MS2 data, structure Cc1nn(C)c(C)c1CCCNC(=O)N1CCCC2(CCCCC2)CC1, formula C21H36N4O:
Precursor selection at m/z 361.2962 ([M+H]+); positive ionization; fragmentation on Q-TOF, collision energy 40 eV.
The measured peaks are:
DOMINANT (over 30%) | 194.1542 [C12H20NO+],194.1291 [C10H16N3O+],168.1752 [C11H22N+],109.1017 [C8H13+],95.0861 [C7H11+]
INTERMEDIATE (5 to 30%) | 177.1288 [C12H17O+],149.1331 [C11H17+],126.0918 [C7H12NO+]
